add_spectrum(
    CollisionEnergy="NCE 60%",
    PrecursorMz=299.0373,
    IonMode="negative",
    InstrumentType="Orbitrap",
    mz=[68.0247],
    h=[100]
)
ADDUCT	[M-H]-
NEUTRAL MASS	300.0448
PRECURSOR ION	C11H12ClN4O2S-
FRAGMENTS	68.0247 C2H2N3-
FORMULA	C11H13ClN4O2S
RDBE	7
GROUPS	sulfonamide; benzene ring; aryl chloride
SMILES	CC(CNS(=O)(=O)c1ccc(Cl)cc1)n1cncn1
